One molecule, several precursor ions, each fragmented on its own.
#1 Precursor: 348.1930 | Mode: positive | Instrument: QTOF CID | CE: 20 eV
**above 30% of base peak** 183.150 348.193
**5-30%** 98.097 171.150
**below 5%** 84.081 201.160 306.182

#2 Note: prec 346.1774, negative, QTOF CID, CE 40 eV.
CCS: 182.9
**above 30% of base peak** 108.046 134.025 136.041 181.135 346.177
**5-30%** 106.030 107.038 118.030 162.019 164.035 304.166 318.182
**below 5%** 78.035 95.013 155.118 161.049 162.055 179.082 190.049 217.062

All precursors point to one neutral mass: 347.1857 from 348.1930 as [M+H]+, 347.1847 from 346.1774 as [M-H]-.
FORMULA: C18H25N3O4
FRAGMENTS: from the [M+H]+ precursor, 306.182 C16H24N3O3+; 183.150 C10H19N2O+; 171.150 C9H19N2O+
SMILES: CC(C(=O)Nc1ccc2c(c1)OCO2)N1CCCCCNC(=O)CC1
